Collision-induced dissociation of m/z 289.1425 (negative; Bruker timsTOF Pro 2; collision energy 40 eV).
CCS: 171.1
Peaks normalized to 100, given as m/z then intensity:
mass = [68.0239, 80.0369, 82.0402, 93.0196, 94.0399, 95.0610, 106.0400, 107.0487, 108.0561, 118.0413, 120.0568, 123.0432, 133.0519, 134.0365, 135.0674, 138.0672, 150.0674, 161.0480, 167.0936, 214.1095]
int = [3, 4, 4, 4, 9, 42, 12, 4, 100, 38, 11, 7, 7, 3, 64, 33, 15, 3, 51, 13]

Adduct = [M-H]-
Formula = C13H18N6O2
Rdbe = 8
Smiles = O(C)C1CC(c2ncn[nH]2)N(C(=O)c2cc(CC)n[nH]2)C1
